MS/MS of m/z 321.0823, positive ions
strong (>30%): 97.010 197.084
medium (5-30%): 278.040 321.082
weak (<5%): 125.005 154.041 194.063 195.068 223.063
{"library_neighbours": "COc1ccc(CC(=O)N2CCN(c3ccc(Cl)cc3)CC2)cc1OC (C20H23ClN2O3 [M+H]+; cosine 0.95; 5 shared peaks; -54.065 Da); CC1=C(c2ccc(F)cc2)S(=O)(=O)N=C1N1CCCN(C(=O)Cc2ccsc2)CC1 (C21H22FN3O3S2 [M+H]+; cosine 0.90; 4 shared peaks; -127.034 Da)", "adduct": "[M+H]+", "neutral_mass": "320.0750", "formula": "C16H17ClN2OS", "precursor_ion": "C16H18ClN2OS+", "smiles": "O=C(Cc1cccs1)N1CCN(c2cccc(Cl)c2)CC1", "name": "1-(3-chlorophenyl)-4-(2-thienylacetyl)piperazine", "instrument": "Orbitrap ID-X", "collision_energy": "NCE 30%"}
